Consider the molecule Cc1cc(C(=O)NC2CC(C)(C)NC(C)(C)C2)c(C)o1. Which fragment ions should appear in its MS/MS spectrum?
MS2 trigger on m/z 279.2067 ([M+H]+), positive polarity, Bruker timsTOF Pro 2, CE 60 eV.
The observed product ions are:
123.0449 -- 100 = C7H7O2+ | 81.0346 -- 20 = C5H5O+ | 81.0712 -- 11 = C6H9+ | 79.0556 -- 6 = C6H7+ | 95.0500 -- 5 = C6H7O+ | 77.0395 -- 3 = C6H5+ | 97.0655 -- 3 = C6H9O+ | 95.0862 -- 3 = C7H11+
